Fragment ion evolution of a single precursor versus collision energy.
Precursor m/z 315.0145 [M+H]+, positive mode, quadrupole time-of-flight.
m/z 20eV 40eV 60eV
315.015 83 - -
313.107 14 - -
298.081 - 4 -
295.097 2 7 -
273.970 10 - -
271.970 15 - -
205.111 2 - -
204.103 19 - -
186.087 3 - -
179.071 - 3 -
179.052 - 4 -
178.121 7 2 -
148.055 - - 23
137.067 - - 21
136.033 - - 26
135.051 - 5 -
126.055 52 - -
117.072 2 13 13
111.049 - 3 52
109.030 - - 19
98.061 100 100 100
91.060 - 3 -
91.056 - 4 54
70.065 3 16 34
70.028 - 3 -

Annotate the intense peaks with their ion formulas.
271.970 C10H8BrFNO2+; 136.033 C8H5FO+; 126.055 C6H8NO2+; 111.049 C6H6FN+; 109.030 C6H5O2+; 98.061 C5H8NO+; 70.065 C4H8N+
Which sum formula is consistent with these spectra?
C12H12BrFN2O2
Tentative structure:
N(C(=O)C1CC(=O)N(C)C1)c1ccc(F)c(Br)c1
